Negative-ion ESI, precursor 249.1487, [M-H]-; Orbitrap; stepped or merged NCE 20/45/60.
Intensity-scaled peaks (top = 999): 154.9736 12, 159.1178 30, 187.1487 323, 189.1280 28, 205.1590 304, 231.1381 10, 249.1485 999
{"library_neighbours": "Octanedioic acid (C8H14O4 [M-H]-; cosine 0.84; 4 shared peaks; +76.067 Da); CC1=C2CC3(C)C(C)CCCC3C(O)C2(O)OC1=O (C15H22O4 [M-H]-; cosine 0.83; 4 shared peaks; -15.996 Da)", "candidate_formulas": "C10H23ClN4O (-0.3 ppm), C9H23N4O2P (+0.5 ppm), C8H19FN6O2 (+2.5 ppm), C13H24F2S (-2.8 ppm), C15H22O3 (-3.7 ppm)", "formula": "C15H22O3", "smiles": "CC1CCC2C(C(=O)O)=CC3(O)CC(C)(C)CC123"}
